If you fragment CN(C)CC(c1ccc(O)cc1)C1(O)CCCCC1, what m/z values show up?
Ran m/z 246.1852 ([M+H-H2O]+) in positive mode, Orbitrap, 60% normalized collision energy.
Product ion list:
**abundant** 58.0650 107.0490
**less abundant** 79.0540 105.0698 133.0647
**low abundance** 81.0697 95.0491 145.0652
